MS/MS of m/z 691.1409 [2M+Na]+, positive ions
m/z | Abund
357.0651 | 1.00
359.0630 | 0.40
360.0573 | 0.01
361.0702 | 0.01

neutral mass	334.0754
formula	C13H19ClN2O4S
precursor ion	C26H38Cl2N4NaO8S2+
instrument	Bruker timsTOF Pro 2
collision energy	20 eV
ccs	237.4
